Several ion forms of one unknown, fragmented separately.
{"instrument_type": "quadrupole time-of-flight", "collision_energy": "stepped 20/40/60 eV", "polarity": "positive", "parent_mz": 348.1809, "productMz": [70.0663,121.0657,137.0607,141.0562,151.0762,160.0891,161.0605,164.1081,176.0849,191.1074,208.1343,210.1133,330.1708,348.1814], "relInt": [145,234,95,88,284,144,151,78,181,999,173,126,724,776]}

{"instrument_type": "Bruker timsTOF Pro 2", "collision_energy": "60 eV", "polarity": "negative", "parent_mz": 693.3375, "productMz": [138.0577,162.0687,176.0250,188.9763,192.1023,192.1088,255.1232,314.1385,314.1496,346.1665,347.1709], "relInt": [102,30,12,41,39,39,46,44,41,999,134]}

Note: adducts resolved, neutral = 347.1736 from 348.1809 as [M+H]+; 347.1724 from 693.3375 as [2M-H]-.
Q: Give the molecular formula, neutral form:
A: C19H25NO5
Q: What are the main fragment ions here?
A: from the [M+H]+ precursor, 330.1708 C19H24NO4+; 191.1074 C12H15O2+; 176.0849 C11H12O2+; 151.0762 C9H11O2+; 121.0657 C8H9O+
Q: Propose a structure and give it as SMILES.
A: COc1ccc(C2CCCN2C(=O)C2CCC(C(=O)O)C2)c(OC)c1
